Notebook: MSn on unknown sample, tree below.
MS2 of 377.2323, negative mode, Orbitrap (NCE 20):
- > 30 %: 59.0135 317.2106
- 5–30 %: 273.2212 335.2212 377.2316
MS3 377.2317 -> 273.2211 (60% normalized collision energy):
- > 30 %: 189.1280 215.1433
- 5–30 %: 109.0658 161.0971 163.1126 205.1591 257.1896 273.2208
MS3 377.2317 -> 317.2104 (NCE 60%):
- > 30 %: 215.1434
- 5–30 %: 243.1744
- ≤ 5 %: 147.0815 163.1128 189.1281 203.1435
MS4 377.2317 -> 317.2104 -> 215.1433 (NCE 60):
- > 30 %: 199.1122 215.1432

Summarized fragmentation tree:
C22H33O5- -(C3H4O4)-> C19H29O-
C22H33O5- -(C2H4O2)-> C20H29O3- -(C5H10O2)-> C15H19O-
{"adduct": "[M-H]-", "formula": "C22H34O5", "class": "Lipids and lipid-like molecules > Prenol lipids > Diterpenoids", "smiles": "CC1=C(CCC(C)CC(=O)O)C2(C)CCCC(C)(C)C2C(OC(C)=O)C1=O"}
